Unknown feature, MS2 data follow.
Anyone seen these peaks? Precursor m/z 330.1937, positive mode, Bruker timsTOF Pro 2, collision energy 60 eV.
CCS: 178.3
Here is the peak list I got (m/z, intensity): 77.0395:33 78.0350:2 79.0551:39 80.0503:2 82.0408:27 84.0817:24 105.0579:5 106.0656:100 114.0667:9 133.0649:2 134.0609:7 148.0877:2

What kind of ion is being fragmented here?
[M+H]+
Monoisotopic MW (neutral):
329.1852
Composition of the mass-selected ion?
C17H24N5O2+
Annotate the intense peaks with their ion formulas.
114.0667 C4H8N3O+, 106.0656 C7H8N+, 84.0817 C5H10N+, 82.0408 C3H4N3+, 77.0395 C6H5+
Deduce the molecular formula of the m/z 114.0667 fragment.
C4H8N3O+
Lost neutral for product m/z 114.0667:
C13H16N2O
Diagnostic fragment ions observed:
84.0817 = tetrahydropyridinium (piperidine type)
Formula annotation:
C17H23N5O2
Determine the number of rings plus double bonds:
9
Groups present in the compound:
amide; methoxy; piperidine
Canonical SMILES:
C1CCN(C(=O)c2cc[nH]c2C2CC2)C(c2nc(COC)n[nH]2)C1
